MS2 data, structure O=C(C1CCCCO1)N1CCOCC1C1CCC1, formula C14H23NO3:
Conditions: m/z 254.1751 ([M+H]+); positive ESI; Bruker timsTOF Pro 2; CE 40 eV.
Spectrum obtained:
high (above 30% of base peak): 85.065. mid (5-30%): 67.054, 72.045, 79.054, 81.070, 142.124. low (below 5%): 65.039, 156.103.
